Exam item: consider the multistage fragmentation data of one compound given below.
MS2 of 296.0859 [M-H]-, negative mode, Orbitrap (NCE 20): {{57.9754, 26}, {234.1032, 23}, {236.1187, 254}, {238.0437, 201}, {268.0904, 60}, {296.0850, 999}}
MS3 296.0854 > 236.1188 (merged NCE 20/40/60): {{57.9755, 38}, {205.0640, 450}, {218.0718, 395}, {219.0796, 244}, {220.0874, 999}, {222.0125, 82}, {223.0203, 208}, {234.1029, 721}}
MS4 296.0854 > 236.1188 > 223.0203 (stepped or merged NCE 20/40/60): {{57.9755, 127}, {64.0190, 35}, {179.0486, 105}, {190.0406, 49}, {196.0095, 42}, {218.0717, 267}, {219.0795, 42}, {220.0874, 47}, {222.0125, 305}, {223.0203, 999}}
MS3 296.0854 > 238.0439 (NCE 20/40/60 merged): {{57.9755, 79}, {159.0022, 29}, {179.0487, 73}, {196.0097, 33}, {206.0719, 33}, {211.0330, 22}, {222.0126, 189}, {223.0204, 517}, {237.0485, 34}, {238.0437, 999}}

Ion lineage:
C16H14N3OS- -(COS)-> C15H14N3-
C16H14N3OS- -(C3H6O)-> C13H8N3S-
{"formula": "C16H15N3OS", "smiles": "Cn1c(C#N)ccc1-c1ccc2c(c1)C(C)(C)OC(=S)N2", "name": "Tanaproget"}
